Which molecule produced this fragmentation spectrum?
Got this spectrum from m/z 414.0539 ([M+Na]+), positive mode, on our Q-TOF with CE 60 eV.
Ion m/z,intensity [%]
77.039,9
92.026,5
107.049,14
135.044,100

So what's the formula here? C17H14FN3O5S
Give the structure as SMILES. COc1ccc(C(=O)Oc2cc(N)n(S(=O)(=O)c3cccc(F)c3)n2)cc1
Name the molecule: 5-amino-1-(3-fluorobenzenesulfonyl)-1H-pyrazol-3-yl 4-methoxybenzoate
